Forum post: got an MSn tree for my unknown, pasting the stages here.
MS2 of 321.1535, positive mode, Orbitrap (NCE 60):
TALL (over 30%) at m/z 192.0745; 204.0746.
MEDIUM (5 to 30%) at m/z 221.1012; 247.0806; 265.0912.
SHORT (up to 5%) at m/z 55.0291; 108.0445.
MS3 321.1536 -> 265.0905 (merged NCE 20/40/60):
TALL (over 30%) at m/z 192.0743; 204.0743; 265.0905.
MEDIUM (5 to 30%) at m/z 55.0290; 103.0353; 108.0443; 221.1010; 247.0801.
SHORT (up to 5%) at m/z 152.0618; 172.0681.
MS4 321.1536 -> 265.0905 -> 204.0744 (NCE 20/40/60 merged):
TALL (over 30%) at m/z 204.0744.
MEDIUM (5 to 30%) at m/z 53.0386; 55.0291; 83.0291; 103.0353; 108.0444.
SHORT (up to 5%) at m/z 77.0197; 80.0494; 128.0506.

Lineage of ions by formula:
C13H20F3N4O2+ -(C4H8)-> C9H12F3N4O2+ -(CH3NO2)-> C8H9F3N3+
Ion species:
[M+H]+
Which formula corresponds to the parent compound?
C13H19F3N4O2
Structure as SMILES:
CC(C)(C)OC(=O)NCc1nnc2n1CC(C(F)(F)F)CC2
